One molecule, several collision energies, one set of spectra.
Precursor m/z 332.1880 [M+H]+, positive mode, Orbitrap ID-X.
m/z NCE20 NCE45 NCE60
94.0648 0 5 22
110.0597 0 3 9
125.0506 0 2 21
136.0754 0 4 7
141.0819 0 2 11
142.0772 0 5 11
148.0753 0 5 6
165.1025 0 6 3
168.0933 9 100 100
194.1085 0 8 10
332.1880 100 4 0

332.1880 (C17H23FN5O+) rules the low-energy spectrum, and 168.0933 (C8H11FN3+) rules the high-energy one.
Q: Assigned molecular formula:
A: C17H22FN5O
Q: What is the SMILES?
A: Cc1nc(C)c(F)c(N2CCN(Cc3ccn(C)c(=O)c3)CC2)n1
